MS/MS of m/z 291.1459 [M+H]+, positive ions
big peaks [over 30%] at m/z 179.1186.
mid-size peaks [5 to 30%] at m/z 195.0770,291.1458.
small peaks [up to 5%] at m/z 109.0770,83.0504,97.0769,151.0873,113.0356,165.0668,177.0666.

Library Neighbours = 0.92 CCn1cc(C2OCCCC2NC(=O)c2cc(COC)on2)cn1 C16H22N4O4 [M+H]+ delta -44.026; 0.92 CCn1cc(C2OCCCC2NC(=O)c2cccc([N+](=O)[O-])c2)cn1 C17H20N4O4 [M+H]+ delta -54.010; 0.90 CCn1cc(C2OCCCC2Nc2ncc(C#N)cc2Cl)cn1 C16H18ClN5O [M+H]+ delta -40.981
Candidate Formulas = C14H18N4O3 (+2.5 ppm), C14H26O2S2 (+4.1 ppm), C14H18F4N2 (-6.9 ppm); 19 CHNOPSFCl formulas within 10 ppm
Formula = C14H18N4O3
Fragments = 195.0770 C9H11N2O3+, 179.1186 C10H15N2O+, 109.0770 C6H9N2+
Groups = amide, pyrazole
Smiles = CCn1cc(C2OCCCC2NC(=O)c2ccon2)cn1
Instrument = Bruker timsTOF Pro 2
Collision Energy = 20 eV
Ccs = 167.4
